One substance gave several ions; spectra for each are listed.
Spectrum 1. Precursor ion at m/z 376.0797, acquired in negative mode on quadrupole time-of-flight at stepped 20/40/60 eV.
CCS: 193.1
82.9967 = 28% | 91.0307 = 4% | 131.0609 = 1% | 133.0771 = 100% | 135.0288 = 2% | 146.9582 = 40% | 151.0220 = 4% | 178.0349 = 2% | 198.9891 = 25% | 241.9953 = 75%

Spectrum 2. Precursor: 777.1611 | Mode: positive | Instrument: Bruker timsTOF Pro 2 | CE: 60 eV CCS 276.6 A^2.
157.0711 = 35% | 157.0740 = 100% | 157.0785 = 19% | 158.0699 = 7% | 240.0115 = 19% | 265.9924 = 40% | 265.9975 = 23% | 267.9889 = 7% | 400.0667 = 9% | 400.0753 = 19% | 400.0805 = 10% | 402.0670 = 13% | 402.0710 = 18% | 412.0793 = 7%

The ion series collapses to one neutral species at 377.0870 from 376.0797 as [M-H]-, 377.0859 from 777.1611 as [2M+Na]+.
Question: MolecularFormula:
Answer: C17H19N3O3S2
Question: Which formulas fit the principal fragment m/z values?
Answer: from the [2M+Na]+ precursor, 157.0740 C8H10N2Na+
Question: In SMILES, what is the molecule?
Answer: CC1CC(NC(=O)Nc2cccc(C3CC3)n2)c2ccsc2S1(=O)=O
